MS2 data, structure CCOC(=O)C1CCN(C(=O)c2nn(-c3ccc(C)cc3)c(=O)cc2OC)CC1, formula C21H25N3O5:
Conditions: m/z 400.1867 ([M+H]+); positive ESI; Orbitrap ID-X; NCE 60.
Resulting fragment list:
strong (>30%): 91.054 [C7H7+] 109.064 [C7H9O+] 119.060
medium (5-30%): 65.038 [C5H5+] 67.054 [C5H7+] 84.080 [C5H10N+] 110.060 [C6H8NO+] 128.070 [C6H10NO2+]
weak (<5%): 56.049 [C3H6N+] 69.069 [C5H9+] 82.065 [C5H8N+] 112.112 [C7H14N+]
